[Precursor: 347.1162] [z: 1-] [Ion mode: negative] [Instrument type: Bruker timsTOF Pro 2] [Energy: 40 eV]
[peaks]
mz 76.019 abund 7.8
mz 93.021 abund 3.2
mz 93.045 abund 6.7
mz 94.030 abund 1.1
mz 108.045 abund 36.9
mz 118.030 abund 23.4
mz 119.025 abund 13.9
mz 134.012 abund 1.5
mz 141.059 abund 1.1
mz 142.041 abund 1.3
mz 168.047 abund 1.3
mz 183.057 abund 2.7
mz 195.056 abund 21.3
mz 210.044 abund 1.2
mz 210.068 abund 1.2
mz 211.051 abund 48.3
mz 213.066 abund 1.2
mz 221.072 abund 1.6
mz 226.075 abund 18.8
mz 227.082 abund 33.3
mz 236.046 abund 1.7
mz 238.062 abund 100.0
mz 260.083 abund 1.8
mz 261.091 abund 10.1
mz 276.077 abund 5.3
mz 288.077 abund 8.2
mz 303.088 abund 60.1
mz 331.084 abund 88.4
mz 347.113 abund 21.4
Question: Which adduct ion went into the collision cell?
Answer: [M-H]-
Question: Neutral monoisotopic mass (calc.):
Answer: 348.1222
Question: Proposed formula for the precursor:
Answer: C19H15N4O3-
Question: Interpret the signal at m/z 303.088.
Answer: C17H11N4O2-
Question: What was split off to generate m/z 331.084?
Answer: CH4
Question: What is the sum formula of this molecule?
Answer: C19H16N4O3
Question: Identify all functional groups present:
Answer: amide, methoxy, benzene ring, pyridine
Question: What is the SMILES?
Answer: COc1ccc(C(=O)Nc2ccc(C(=O)Nc3cccnc3)cc2)cn1
